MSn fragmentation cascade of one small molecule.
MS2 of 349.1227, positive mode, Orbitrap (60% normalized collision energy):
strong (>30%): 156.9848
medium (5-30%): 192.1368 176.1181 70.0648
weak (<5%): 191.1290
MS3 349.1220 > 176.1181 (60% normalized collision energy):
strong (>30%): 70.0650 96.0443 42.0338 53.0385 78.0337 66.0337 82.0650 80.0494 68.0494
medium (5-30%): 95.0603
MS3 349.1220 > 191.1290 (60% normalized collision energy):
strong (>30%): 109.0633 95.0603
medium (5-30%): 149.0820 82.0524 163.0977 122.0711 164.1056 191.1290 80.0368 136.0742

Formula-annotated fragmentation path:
C17H19ClFN4O+ -(C7H5ClFNO)-> C10H14N3+
C17H19ClFN4O+ -(C7H4ClFO)-> C10H15N4+
Q: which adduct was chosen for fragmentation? [M+H]+. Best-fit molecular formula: C17H18ClFN4O. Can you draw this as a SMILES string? Cc1cc(CNC(=O)c2ccc(F)cc2Cl)nc(N2CCCC2)n1.
